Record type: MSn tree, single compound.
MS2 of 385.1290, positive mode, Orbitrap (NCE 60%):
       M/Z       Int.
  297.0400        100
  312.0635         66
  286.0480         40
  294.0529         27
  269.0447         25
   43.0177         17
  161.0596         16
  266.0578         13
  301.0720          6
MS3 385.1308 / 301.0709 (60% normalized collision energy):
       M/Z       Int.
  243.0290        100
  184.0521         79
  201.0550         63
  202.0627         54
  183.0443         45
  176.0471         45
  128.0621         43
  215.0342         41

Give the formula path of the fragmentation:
C21H21O7+, minus C5H8O gives C16H13O6+
Q: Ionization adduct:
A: [M+H]+
Q: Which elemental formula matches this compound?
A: C21H20O7
Q: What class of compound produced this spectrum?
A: Organoheterocyclic compounds > Benzopyrans > 1-benzopyrans
Q: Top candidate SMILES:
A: COc1c2c(c(O)c3c(=O)c4c(OC)cccc4oc13)C1CCCC(C)(O2)O1
